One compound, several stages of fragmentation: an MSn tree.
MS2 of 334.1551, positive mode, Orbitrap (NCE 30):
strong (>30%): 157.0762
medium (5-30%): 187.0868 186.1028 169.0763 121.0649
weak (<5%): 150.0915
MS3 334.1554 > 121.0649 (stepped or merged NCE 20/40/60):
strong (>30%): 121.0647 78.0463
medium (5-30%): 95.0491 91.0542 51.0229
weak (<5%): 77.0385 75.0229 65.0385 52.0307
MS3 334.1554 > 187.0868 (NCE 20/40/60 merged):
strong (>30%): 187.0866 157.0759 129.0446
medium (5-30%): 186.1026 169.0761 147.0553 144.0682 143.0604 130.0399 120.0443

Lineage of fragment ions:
C20H20N3O2+ -(C12H11N3O)-> C8H9O+
Adduct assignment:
[M+H]+
Provide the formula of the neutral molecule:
C20H19N3O2
Compound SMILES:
COc1ccc(CC(=O)N2CC(c3cnc4ccccc4n3)C2)cc1
